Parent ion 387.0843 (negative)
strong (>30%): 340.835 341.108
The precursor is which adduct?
[M+Cl]-
Formula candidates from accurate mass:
C16H15F3N4O2 (+0.5 ppm), C17H19F2N2O2P (-0.9 ppm), C19H17FN4S (-2.5 ppm), C13H17ClN8O2 (-4.0 ppm); 48 CHNOPSFCl formulas within 5 ppm
Provide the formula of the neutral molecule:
C16H15F3N4O2
Instrument:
Orbitrap ID-X
Collision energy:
NCE 15
